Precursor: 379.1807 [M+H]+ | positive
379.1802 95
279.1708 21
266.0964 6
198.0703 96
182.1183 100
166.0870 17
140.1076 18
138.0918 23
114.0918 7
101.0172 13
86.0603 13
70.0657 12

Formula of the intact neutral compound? C18H26N4O3S. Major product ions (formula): 279.1708 C15H23N2O3+; 198.0703 C8H12N3OS+; 182.1183 C10H16NO2+; 140.1076 C8H14NO+; 138.0918 C8H12NO+. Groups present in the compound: amide, pyrrolidine, thiazole. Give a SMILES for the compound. CC(CC(=O)N1CCCC1C(=O)Nc1nccs1)NC(=O)C1CCCC1. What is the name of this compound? 1-[3-(cyclopentylformamido)butanoyl]-N-(1,3-thiazol-2-yl)pyrrolidine-2-carboxamide. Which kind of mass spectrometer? Bruker timsTOF Pro 2. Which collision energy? stepped 20/40/60 eV. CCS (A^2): 184.8.
